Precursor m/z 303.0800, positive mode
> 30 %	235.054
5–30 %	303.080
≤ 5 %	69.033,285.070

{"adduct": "[M+H]+", "formula": "C15H14N2O3S", "fragments": "235.054 C11H11N2O2S+; 69.033 C4H5O+", "smiles": "O=C(Nc1nc(-c2ccc3c(c2)OCCO3)cs1)C1CC1", "name": "N-[4-(2,3-dihydro-1,4-benzodioxin-6-yl)-1,3-thiazol-2-yl]cyclopropanecarboxamide", "instrument": "Orbitrap ID-X", "collision_energy": "30% (normalized)"}
